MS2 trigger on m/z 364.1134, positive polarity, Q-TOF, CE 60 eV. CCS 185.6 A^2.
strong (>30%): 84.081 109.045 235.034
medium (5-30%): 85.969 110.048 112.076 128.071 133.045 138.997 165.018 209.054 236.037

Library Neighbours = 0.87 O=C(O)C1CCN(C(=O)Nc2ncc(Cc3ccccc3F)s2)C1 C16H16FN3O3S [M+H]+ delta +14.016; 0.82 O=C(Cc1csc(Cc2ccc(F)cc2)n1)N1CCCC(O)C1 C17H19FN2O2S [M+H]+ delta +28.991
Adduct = [M+H]+
Formula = C17H18FN3O3S
Precursor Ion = C17H19FN3O3S+
Diagnostic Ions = 109.045 = fluorobenzyl, 84.081 = tetrahydropyridinium (piperidine type)
Rdbe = 10
Smiles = O=C(O)C1CCCN(C(=O)Nc2ncc(Cc3ccc(F)cc3)s2)C1
